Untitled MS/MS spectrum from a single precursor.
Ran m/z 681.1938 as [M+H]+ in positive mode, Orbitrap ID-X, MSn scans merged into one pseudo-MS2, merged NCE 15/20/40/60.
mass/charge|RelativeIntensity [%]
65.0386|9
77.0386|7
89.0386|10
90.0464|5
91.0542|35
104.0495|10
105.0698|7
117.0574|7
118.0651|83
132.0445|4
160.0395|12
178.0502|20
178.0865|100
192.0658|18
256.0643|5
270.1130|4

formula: C34H36N2O9S2
groups: ester, methoxy, aniline nitrogen, sulfonamide, benzene ring
smiles: COC(=O)CN(c1ccc(CN(c2ccc(OCc3ccc(C)cc3)c(C(=O)OC)c2)S(=O)(=O)Cc2ccccc2)cc1)S(C)(=O)=O
name: PTP1B-IN-2
